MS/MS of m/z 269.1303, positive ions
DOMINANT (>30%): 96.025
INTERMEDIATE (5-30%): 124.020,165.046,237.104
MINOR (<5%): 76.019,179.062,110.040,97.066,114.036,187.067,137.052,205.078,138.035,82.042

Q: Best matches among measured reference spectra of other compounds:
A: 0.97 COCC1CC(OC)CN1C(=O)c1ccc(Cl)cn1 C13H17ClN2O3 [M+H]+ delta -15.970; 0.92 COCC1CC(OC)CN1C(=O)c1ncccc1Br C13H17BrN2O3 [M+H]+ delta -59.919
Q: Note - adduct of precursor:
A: [M+H]+
Q: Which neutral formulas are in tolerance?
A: C13H17FN2O3 (+2.6 ppm), C12H22ClFO3 (-4.2 ppm), C21H16 (-8.1 ppm); 20 CHNOPSFCl formulas within 10 ppm
Q: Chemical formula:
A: C13H17FN2O3
Q: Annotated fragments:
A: 237.104 C12H14FN2O2+, 179.062 C9H8FN2O+, 165.046 C8H6FN2O+, 124.020 C6H3FNO+, 97.066 C6H9O+, 96.025 C5H3FN+
Q: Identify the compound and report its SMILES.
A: COCC1CC(OC)CN1C(=O)c1ccc(F)cn1
Q: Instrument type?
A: Bruker timsTOF Pro 2
Q: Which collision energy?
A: 40 eV
Q: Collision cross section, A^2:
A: 156.1
